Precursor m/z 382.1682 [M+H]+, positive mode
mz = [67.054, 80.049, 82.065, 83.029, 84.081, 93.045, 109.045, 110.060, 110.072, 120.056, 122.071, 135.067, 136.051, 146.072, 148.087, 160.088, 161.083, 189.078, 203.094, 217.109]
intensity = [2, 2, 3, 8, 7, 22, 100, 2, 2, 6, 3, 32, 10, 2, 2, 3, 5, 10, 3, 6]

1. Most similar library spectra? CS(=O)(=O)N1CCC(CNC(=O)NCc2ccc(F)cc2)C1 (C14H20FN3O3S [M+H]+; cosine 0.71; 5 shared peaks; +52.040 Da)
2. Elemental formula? C20H20FN5O2
3. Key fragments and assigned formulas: 135.067 C6H7N4+, 120.056 C6H6N3+, 109.045 C7H6F+, 93.045 C5H5N2+, 84.081 C5H10N+
4. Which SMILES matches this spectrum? Cc1ccnc(-c2noc(C3CCCN(C(=O)Cc4ccc(F)cc4)C3)n2)n1
5. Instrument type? Bruker timsTOF Pro 2
6. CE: 60 eV
7. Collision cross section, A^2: 174.5
